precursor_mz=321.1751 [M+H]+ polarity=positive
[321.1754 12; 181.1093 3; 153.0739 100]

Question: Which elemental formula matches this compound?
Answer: C16H24N4OS
Question: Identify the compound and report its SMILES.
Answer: Cn1cnnc1C1CN(Cc2ccc(C(C)(C)C)s2)CCO1
Question: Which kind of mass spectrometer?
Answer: Bruker timsTOF Pro 2
Question: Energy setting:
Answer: 20 eV
Question: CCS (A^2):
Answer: 177.2
